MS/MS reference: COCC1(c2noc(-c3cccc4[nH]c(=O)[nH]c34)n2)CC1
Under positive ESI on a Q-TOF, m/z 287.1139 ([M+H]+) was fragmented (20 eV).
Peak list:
- TALL (>30%): 255.088 [C13H11N4O2+],161.035
- MEDIUM (5-30%): 287.115 [C14H15N4O3+],212.083,240.064,227.093 [C12H11N4O+]
- SHORT (<5%): 213.089,85.065 [C5H9O+],160.050
